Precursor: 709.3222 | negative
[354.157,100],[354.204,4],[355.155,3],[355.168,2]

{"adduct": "[2M-H]-", "formula": "C18H21N5O3", "fragments": "354.157 C18H20N5O3-", "rdbe": "11", "instrument": "Bruker timsTOF Pro 2", "collision_energy": "20 eV", "ccs": "249.4"}
